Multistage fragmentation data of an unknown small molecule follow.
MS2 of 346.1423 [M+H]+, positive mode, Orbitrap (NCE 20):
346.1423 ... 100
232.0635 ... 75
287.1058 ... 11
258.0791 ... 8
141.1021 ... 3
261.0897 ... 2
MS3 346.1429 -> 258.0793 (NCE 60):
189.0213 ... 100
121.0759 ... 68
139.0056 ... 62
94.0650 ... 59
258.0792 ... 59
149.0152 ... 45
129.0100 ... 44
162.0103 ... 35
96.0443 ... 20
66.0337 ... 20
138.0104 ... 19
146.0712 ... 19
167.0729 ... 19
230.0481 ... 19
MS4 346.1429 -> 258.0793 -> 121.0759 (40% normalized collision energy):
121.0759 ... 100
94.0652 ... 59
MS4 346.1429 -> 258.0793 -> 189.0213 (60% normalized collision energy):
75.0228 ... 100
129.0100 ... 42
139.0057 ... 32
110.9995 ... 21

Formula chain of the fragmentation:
C17H21ClN5O+ -(C3H8N2O)-> C14H13ClN3+ -(C7H4ClN)-> C7H9N2+
C17H21ClN5O+ -(C3H8N2O)-> C14H13ClN3+ -(C4H7N)-> C10H6ClN2+
Question: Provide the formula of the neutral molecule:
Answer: C17H20ClN5O
Question: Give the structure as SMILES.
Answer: CNC(=O)CN1CCN(c2ccc(-c3ccccc3Cl)nn2)CC1
